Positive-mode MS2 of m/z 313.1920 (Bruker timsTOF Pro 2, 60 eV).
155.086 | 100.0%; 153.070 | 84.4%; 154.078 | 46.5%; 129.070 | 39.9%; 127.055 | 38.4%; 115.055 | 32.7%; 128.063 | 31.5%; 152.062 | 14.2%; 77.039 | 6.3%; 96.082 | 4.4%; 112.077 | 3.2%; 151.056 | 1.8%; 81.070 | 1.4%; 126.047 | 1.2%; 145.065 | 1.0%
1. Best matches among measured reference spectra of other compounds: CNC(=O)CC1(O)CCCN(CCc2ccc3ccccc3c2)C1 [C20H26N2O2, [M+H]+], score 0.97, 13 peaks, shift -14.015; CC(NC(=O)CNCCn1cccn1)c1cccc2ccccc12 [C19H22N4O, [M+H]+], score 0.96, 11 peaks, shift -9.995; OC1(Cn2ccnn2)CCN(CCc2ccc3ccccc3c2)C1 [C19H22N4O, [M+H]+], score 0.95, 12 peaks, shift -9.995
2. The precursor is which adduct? [M+H]+
3. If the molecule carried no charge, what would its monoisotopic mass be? 312.1838
4. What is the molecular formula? C19H24N2O2
5. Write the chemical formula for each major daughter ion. 155.086 C12H11+; 154.078 C12H10+; 153.070 C12H9+
6. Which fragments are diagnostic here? 77.039 = phenyl
7. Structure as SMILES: NC(=O)CC1(O)CCCN(CCc2ccc3ccccc3c2)C1
